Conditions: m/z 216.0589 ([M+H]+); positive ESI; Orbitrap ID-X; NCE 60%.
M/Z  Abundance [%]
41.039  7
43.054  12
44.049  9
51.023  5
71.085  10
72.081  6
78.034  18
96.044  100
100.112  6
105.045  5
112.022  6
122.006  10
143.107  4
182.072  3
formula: C11H9N3S
